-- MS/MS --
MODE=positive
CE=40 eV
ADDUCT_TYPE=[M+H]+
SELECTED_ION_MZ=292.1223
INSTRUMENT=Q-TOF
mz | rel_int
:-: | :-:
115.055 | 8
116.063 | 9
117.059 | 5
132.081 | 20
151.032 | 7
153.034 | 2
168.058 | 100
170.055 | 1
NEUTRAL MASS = 291.1138
PRECURSOR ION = C15H19ClN3O+
FRAGMENTS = 168.058 C9H11ClN+; 151.032 C9H8Cl+; 132.081 C9H10N+; 116.063 C9H8+; 115.055 C9H7+
FORMULA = C15H18ClN3O
RDBE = 8
GROUPS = amide; benzene ring; pyrazole; aryl chloride
SMILES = CCC(=O)NC(C)C(c1ccccc1Cl)n1cccn1
NAME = N-[1-(2-chlorophenyl)-1-(1H-pyrazol-1-yl)propan-2-yl]propanamide
